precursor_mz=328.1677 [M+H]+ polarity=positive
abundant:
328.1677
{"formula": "C16H18FN7", "instrument": "Orbitrap ID-X", "collision_energy": "NCE 20%"}
